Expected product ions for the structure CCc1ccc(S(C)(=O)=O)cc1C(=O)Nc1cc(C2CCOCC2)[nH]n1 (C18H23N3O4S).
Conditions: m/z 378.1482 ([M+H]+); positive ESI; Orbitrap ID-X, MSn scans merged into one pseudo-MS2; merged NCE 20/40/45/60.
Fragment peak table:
Large, over 30%: 132.057 [C9H8O+], 211.043 [C10H11O3S+], 378.148 [C18H24N3O4S+] | Medium, 5 to 30%: 78.046, 91.054 [C7H7+], 95.049, 103.054 [C8H7+], 104.062 [C8H8+], 121.065, 131.049 [C9H7O+], 133.065 [C9H9O+], 263.142, 281.153 [C17H19N3O+], 330.128 [C17H20N3O2S+], 342.128 [C18H20N3O2S+], 360.138 [C18H22N3O3S+]
